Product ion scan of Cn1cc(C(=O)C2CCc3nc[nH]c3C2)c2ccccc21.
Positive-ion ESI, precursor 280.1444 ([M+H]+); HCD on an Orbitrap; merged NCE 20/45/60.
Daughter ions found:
pic 55.0178 / 51.6, pic 94.0651 / 17.4, pic 104.0495 / 9.4, pic 121.0760 / 88.7, pic 144.0809 / 21.5, pic 158.0603 / 13.9, pic 186.0916 / 35.0, pic 280.1449 / 100.0
